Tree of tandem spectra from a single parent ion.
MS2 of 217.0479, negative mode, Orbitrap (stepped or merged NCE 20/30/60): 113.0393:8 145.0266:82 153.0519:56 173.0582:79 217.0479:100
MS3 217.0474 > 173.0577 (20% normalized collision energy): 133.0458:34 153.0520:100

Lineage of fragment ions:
C10H8F3O2- -(CO2)-> C9H8F3-
ADDUCT: [M-H]-
FORMULA: C10H9F3O2
SMILES: CC(C(=O)O)c1ccc(C(F)(F)F)cc1
